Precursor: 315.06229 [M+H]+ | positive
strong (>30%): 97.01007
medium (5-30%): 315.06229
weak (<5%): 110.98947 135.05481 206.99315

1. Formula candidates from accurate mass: C16H14N2OS2 (+0.8 ppm), C9H15ClF4O5 (+1.9 ppm), C10H11ClF4N4O (-2.3 ppm), C14H19O2PS2 (-4.4 ppm); 40 CHNOPSFCl formulas within 5 ppm
2. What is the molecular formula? C16H14N2OS2
3. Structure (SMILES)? O=C(c1ccsc1)N(Cc1ccsc1)Cc1ccccn1
4. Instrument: Orbitrap ID-X
5. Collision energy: 20% (normalized)
